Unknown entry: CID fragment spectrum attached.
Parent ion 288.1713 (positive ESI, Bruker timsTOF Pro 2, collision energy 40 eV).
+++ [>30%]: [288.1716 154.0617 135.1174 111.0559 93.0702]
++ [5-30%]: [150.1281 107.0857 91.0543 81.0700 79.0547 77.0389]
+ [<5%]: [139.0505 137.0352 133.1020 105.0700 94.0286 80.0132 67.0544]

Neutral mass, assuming [M+H]+: 288.1713 - 1.0073 = 287.1640 Da.
Exam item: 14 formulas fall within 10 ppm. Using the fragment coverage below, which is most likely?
C13H22FN3O3 -1.7 ppm, 100%
C16H21N3O2 +2.3 ppm, 100%
C9H18FN9O +7.6 ppm, 83%
C13H25N3O2S -9.5 ppm, 100%
Parsimony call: C16H21N3O2 (+2.3 ppm, RDBE 8) beats C13H22FN3O3, which covers the fragments equally but needs more heteroatom kinds.
Explaining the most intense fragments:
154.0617 C6H8N3O2+, loss of C10H14
135.1174 C10H15+, loss of C6H7N3O2
111.0559 C5H7N2O+, loss of C11H15NO
107.0857 C8H11+, loss of C8H11N3O2
93.0702 C7H9+, loss of C9H13N3O2
The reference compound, Cn1nc(C(=O)NC2CC3CC2C2CCCC32)ccc1=O, has the formula C16H21N3O2.
